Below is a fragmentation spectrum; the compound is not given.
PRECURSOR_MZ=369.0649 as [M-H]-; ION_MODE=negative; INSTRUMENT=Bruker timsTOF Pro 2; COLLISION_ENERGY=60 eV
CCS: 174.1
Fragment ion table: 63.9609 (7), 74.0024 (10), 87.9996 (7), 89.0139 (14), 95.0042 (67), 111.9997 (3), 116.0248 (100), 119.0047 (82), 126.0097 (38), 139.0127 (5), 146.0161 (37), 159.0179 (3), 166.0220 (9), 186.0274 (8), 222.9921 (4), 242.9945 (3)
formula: C15H13F3N4O2S
smiles: O=S(=O)(Cc1ccccc1)NCc1nnc2ccc(C(F)(F)F)cn12
